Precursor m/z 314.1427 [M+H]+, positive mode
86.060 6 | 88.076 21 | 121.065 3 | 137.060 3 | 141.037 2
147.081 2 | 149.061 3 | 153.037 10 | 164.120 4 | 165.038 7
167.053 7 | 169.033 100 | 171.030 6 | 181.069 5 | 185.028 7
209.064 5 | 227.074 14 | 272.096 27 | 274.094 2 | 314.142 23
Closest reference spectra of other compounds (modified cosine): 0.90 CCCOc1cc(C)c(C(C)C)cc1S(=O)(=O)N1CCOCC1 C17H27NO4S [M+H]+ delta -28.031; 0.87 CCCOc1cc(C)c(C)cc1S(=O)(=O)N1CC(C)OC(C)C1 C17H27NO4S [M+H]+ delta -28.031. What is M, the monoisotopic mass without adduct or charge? 313.1348. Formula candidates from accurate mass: C15H23NO4S (+2.1 ppm), C16H24FNS2 (+6.4 ppm), C14H26Cl2FNO (-6.8 ppm), C19H15N5 (+8.6 ppm); 32 CHNOPSFCl formulas within 10 ppm. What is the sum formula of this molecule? C15H23NO4S. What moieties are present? sulfonamide; benzene ring; morpholine. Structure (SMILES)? CCCOc1cc(C)c(C)cc1S(=O)(=O)N1CCOCC1. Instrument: Bruker timsTOF Pro 2. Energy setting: 20 eV. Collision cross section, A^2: 168.2.
